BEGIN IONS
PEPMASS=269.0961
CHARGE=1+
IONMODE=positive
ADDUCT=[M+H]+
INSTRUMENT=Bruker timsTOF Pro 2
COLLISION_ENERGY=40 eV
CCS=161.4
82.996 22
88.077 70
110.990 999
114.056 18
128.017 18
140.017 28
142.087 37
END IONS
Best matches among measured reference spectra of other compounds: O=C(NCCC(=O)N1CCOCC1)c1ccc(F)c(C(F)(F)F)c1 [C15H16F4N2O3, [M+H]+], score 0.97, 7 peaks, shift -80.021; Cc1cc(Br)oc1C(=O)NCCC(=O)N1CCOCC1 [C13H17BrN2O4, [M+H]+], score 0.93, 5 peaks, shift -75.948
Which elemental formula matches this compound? C12H16N2O3S
Peak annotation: 142.087 C7H12NO2+, 110.990 C5H3OS+, 88.077 C4H10NO+
Molecular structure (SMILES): O=C(NCCC(=O)N1CCOCC1)c1cccs1
